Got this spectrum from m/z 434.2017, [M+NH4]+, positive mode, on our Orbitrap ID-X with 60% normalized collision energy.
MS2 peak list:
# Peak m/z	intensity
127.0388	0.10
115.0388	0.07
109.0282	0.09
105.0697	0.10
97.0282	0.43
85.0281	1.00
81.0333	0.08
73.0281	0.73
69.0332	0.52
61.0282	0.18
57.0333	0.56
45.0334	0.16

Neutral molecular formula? C19H28O10. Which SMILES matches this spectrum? OCC1OC(OCCc2ccccc2)C(OC2OCC(O)C(O)C2O)C(O)C1O. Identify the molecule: Phenethyl 2-O-(beta-D-xylopyranosyl)-beta-D-glucopyranoside.
